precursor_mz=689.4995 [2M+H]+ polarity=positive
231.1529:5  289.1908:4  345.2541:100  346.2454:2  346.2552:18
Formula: C21H32N2O2
Smiles: CC1(C)CC(NCc2ccc(CN3CCCC3=O)cc2)CC(C)(C)O1
Instrument: Bruker timsTOF Pro 2
Collision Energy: 20 eV
Ccs: 261.7
